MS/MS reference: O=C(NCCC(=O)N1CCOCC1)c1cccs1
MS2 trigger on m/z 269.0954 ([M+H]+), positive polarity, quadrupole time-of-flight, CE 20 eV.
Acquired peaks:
269.0961 ... 7%, 182.0275 ... 100%, 142.0868 ... 14%, 140.0169 ... 26%, 110.9905 ... 29%, 88.0764 ... 21%
